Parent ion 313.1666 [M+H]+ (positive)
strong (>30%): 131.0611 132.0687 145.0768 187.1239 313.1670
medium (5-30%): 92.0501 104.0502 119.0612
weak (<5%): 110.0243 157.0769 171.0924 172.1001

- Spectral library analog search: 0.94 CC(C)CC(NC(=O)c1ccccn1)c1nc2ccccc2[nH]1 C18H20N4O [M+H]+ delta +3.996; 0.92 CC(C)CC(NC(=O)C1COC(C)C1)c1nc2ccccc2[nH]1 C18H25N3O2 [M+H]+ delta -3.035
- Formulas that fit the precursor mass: C17H20N4O2 (+2.2 ppm), C17H28OS2 (+3.7 ppm), C14H24ClF3N2 (+4.2 ppm); 31 CHNOPSFCl formulas within 10 ppm
- What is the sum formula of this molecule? C17H20N4O2
- Can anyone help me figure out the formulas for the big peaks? 187.1239 C12H15N2+, 132.0687 C8H8N2+, 131.0611 C8H7N2+
- functional_groups: amide; benzene ring; imidazole
- In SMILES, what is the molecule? Cc1cc(C(=O)NC(CC(C)C)c2nc3ccccc3[nH]2)on1
- Instrument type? Bruker timsTOF Pro 2
- CE: stepped 20/40/60 eV
- CCS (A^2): 181.4
